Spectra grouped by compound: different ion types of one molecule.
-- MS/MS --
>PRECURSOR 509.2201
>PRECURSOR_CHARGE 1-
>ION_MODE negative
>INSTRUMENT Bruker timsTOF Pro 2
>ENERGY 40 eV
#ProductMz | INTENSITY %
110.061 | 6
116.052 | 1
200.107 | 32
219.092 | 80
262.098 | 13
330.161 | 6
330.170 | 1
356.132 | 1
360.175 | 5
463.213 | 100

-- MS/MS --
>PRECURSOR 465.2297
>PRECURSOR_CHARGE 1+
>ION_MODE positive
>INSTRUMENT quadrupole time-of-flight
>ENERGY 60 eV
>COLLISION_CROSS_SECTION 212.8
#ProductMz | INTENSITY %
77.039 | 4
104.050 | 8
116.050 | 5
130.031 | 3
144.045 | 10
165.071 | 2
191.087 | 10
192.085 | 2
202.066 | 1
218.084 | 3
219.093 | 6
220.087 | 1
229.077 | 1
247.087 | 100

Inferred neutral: 464.2219 from 509.2201 as [M+HCOO]-, 464.2224 from 465.2297 as [M+H]+
1. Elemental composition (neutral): C29H28N4O2
2. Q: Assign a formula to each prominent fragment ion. from the [M+HCOO]- precursor, 463.213 C29H27N4O2-; 330.161 C21H20N3O-; 262.098 C16H12N3O-; 219.092 C15H11N2-; 200.107 C13H14NO-
3. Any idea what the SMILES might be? c1ccc(-n2cc(C(=O)N3CCC(C(=O)NCc4ccccc4)CC3)c(-c3ccccc3)n2)cc1
